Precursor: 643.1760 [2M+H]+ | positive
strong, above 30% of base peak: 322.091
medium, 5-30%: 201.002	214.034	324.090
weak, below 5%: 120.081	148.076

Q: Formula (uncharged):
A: C16H16FNO3S
Q: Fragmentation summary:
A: 322.091 C16H17FNO3S+; 201.002 C8H6FO3S+
Q: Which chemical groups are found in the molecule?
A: amide, sulfone, benzene ring, aryl fluoride
Q: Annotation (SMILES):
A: c1cc(S(C)(=O)=O)cc(C(=O)N(C)c2cccc(C)c2)c1F
Q: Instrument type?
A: Bruker timsTOF Pro 2
Q: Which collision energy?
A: stepped 20/40/60 eV
Q: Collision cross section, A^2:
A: 232.3
